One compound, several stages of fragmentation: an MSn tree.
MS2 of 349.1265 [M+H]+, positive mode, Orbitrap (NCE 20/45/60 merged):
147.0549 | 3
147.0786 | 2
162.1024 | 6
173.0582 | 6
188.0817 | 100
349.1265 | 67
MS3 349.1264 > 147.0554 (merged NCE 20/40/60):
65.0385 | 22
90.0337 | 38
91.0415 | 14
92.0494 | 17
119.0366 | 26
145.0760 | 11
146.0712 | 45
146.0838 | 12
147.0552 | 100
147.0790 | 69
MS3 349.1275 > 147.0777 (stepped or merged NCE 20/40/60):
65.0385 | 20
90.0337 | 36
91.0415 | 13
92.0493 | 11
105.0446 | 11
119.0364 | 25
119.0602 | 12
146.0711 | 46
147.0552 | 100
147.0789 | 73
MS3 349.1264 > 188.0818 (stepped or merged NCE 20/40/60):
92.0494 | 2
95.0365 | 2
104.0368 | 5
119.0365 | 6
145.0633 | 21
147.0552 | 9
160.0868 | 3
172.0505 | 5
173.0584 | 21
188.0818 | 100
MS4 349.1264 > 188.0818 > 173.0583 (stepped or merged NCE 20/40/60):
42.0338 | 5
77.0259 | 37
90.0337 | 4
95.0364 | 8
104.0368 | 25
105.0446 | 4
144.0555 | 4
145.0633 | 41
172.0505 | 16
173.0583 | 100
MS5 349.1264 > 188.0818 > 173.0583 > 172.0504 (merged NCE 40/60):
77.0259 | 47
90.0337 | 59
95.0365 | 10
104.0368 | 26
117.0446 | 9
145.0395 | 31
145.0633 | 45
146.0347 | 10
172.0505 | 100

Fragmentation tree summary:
C17H16F3N4O+ -(C7H6F3N)-> C10H10N3O+ -(CH3)-> C9H7N3O+ -(H)-> C9H6N3O+
Question: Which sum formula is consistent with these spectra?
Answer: C17H15F3N4O
Question: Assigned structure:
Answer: c1c(NC(=O)Nc2cccc(C(F)(F)F)c2)ccc2c1nc(C)n2C
